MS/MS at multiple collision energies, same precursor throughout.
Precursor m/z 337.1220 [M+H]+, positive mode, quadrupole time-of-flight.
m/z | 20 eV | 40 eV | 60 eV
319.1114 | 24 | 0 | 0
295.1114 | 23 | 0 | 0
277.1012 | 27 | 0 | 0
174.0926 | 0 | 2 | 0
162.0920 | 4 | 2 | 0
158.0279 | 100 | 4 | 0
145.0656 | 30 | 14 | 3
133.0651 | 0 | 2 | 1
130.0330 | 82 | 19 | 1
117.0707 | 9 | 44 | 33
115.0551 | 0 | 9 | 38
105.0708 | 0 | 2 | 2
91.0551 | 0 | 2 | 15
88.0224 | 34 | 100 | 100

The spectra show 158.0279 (C6H8NO2S+) as the strongest signal at low energy, with 88.0224 (C3H6NS+) taking its place at high energy.
- Main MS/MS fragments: 319.1114 C16H19N2O3S+; 295.1114 C14H19N2O3S+; 277.1012 C14H17N2O2S+; 158.0279 C6H8NO2S+; 145.0656 C10H9O+; 130.0330 C5H8NOS+; 117.0707 C9H9+; 115.0551 C9H7+
- So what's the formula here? C16H20N2O4S
- Annotated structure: CC(=O)N1CSCC1C(=O)NCC(Cc1ccccc1)C(=O)O
